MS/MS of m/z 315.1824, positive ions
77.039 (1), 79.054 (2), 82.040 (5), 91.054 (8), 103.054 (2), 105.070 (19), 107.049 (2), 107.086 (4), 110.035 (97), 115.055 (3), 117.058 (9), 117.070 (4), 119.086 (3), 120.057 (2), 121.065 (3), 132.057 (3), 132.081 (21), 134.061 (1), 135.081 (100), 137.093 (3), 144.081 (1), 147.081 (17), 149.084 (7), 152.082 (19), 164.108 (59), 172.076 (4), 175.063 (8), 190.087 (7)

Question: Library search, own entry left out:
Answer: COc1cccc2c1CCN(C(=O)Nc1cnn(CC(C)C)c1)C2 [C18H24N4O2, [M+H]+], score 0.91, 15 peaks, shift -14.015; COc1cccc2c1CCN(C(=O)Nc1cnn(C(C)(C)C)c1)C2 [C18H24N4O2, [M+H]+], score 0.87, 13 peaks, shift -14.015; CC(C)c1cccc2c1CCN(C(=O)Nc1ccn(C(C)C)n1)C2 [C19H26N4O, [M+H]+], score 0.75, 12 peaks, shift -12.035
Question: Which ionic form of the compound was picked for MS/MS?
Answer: [M+H]+
Question: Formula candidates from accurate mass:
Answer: C8H24FN8O2P (+2.3 ppm), C17H22N4O2 (+2.7 ppm), C16H26O6 (+7.0 ppm), C12H20F2N8 (-8.8 ppm), C11H27ClN4O4 (+9.7 ppm); 27 CHNOPSFCl formulas within 10 ppm
Question: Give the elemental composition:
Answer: C17H22N4O2
Question: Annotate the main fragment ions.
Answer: 164.108 C10H14NO+, 135.081 C9H11O+, 132.081 C9H10N+, 110.035 C4H4N3O+, 105.070 C8H9+
Question: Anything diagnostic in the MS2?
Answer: 91.054 = benzyl/tropylium
Question: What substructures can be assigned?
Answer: methoxy; urea; benzene ring; pyrazole
Question: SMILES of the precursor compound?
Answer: COc1cccc2c1CCN(C(=O)Nc1ccn(C(C)C)n1)C2
Question: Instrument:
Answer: Bruker timsTOF Pro 2
Question: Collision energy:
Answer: 40 eV
Question: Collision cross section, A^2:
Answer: 181.0
